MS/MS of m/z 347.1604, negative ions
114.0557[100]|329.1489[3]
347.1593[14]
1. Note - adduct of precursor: [M-H]-
2. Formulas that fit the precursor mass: C21H29ClS (-0.5 ppm), C11H27ClF2N6S (+0.7 ppm), C18H24N2O5 (-2.4 ppm); 26 CHNOPSFCl formulas within 5 ppm
3. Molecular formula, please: C18H24N2O5
4. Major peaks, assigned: 329.1489 C18H21N2O4-, 114.0557 C5H8NO2-
5. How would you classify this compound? Carboxylic acids and derivatives / Amino acids, peptides, and analogues
6. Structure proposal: CC(NC(CCc1ccccc1)C(=O)O)C(=O)N1CCCC1C(=O)O
7. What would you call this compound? Enalaprilat
8. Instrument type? Orbitrap ID-X, MSn scans merged into one pseudo-MS2
9. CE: stepped or merged NCE 15/20/30/40/60
